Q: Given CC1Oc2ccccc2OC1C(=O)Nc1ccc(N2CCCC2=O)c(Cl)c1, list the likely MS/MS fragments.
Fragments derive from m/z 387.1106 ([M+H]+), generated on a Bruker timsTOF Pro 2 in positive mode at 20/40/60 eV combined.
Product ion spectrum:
# ProductMz	Rel. Int.	ion
109.029	0.16	C6H5O2+
149.060	0.39	C9H9O2+
175.087	0.14	C10H11N2O+
176.094	0.18	C10H12N2O+
209.048	0.11	C10H10ClN2O+
211.061	0.32
279.089	0.13	C14H16ClN2O2+
387.111	1.00	C20H20ClN2O4+
Collision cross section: 196.2
